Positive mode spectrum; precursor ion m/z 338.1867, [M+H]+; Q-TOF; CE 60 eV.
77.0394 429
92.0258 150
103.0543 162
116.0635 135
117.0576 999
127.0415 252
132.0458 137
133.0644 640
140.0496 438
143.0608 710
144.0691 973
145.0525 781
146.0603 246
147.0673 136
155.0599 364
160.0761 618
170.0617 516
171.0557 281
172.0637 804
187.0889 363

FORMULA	C20H23N3O2
FRAGMENTS	172.0637 C10H8N2O+, 170.0617 C11H8NO+, 144.0691 C9H8N2+, 143.0608 C9H7N2+, 140.0496 C10H6N+, 133.0644 C9H9O+, 117.0576 C8H7N+, 77.0394 C6H5+
NAME	{[3-(4-methoxyphenyl)-1H-pyrazol-4-yl]methyl}[2-(4-methoxyphenyl)ethyl]amine
SMILES	COc1ccc(CCNCc2c[nH]nc2-c2ccc(OC)cc2)cc1
